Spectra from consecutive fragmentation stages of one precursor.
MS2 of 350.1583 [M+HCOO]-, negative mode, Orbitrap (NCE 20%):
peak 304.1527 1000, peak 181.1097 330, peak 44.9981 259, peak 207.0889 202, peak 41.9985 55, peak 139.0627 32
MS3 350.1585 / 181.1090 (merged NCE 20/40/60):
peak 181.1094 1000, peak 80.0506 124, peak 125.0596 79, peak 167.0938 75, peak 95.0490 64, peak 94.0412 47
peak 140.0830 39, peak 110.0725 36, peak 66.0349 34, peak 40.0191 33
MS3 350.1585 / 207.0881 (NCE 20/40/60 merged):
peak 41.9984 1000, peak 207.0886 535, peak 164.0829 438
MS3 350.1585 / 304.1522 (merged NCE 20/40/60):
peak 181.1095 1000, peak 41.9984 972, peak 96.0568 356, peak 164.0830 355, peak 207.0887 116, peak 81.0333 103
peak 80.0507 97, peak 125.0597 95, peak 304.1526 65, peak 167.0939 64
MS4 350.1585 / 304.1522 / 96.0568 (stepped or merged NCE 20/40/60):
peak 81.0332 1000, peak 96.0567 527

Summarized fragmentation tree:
C14H20N7O4-, minus C6H7N3O3 gives C8H13N4O-
C14H20N7O4-, minus C5H9N3O2 gives C9H11N4O2-
C14H20N7O4-, minus CH2O2 gives C13H18N7O2-, minus C9H12N4O2 gives C4H6N3-
{"formula": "C13H19N7O2", "smiles": "O=C(Nc1cnn(C)c1)NC1CCc2nc(COC)nn2C1"}
